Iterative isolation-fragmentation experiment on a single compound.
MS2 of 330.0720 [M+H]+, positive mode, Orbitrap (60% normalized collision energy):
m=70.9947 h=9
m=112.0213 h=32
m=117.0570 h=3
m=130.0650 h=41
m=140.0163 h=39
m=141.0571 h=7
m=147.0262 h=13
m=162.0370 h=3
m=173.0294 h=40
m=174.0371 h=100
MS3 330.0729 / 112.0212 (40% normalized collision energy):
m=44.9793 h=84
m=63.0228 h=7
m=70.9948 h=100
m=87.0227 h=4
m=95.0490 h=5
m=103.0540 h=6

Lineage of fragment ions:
C16H16N3OS2+, minus C11H10N2OS gives C5H6NS+
Formula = C16H15N3OS2
Smiles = Cc1nc(C)c(C(=O)NCc2cccnc2-c2cccs2)s1
